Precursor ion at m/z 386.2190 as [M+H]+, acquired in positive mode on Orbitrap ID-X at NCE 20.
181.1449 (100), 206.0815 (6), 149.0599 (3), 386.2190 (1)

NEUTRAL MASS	385.2114
CANDIDATE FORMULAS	C19H35Cl2F2N (+0.7 ppm), C20H27N5O3 (+0.9 ppm), C17H36FNO3S2 (-0.9 ppm), C16H32FNO8 (+1.4 ppm); 25 CHNOPSFCl formulas within 5 ppm
FORMULA	C20H27N5O3
SMILES	CCOc1ccccc1C(=O)NCC(=O)N1CCC(c2nncn2CC)CC1
